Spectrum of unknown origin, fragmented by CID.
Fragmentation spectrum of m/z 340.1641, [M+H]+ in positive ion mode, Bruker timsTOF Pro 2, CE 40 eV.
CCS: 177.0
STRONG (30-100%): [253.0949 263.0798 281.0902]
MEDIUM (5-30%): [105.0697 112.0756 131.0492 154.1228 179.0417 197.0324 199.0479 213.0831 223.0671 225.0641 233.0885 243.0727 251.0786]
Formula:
C17H20F3N3O
What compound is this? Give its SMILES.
CC(C)NC(=O)C1CCN(c2ccc(C#N)cc2C(F)(F)F)CC1
